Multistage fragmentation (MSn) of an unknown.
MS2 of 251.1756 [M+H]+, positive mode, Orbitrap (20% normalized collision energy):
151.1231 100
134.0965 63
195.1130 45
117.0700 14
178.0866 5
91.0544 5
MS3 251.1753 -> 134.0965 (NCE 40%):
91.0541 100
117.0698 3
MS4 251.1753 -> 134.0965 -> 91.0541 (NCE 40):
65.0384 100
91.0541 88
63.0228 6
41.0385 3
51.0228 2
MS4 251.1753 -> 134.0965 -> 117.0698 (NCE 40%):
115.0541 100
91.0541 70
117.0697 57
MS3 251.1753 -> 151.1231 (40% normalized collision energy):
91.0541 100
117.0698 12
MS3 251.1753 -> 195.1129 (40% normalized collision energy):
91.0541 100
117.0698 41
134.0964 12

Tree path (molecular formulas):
C14H23N2O2+ -(C5H11NO2)-> C9H12N+ -(C2H5N)-> C7H7+
C14H23N2O2+ -(C5H11NO2)-> C9H12N+ -(H3N)-> C9H9+
C14H23N2O2+ -(C5H8O2)-> C9H15N2+
C14H23N2O2+ -(C4H8)-> C10H15N2O2+
{"formula": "C14H22N2O2", "smiles": "CC(C)(C)OC(=O)NC(CN)Cc1ccccc1"}
